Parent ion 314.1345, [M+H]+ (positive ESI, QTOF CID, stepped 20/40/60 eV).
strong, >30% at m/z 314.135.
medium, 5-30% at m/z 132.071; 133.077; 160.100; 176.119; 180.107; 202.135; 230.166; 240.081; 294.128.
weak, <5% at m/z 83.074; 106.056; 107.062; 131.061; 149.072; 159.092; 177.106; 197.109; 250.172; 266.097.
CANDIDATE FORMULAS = C9H15F4N7O (-0.6 ppm), C14H20FN3O2S (+3.8 ppm), C14H15N7O2 (-4.8 ppm); 36 CHNOPSFCl formulas within 10 ppm
FORMULA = C14H20FN3O2S
FRAGMENTS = 294.128 C14H20N3O2S+; 266.097 C12H16N3O2S+; 240.081 C10H14N3O2S+
RDBE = 6
GROUPS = sulfonamide; pyridine; piperidine; pyrrolidine
SMILES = O=S(=O)(c1ccnc(N2CCCC(F)C2)c1)N1CCCC1
